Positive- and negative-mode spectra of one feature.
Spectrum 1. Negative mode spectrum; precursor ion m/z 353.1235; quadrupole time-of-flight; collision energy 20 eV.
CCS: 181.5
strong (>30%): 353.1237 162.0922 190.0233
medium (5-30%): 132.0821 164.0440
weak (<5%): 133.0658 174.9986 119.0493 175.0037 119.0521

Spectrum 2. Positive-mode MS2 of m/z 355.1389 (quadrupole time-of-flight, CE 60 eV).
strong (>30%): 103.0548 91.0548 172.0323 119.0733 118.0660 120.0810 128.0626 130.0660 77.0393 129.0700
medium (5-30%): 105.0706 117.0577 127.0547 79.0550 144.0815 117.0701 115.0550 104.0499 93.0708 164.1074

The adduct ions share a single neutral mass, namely 354.1308 from 353.1235 as [M-H]-; 354.1316 from 355.1389 as [M+H]+.
{"formula": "C16H17F3N4O2", "fragments": "from the [M+H]+ precursor, 129.0700 C10H9+; 127.0547 C10H7+; 120.0810 C8H10N+; 117.0701 C9H9+; 103.0548 C8H7+", "smiles": "Cn1cc(NC(=O)N2CCOC(c3ccccc3)C2)c(C(F)(F)F)n1"}
